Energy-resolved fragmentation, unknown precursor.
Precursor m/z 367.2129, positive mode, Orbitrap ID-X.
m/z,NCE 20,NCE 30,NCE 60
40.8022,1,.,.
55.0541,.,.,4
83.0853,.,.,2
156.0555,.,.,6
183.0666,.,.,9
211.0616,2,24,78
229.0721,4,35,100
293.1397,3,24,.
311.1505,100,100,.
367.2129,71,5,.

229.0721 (C11H9N4O2+) becomes the base peak at high energy, while 311.1505 (C17H19N4O2+) holds that role at low energy.
What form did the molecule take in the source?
[M+H]+
Major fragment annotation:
311.1505 C17H19N4O2+; 293.1397 C17H17N4O+; 229.0721 C11H9N4O2+; 211.0616 C11H7N4O+
Anyone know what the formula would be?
C21H26N4O2
Annotation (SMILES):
CCC(C)OC(=O)c1c(N)n(C2CCCCC2)c2nc3ccccc3nc12
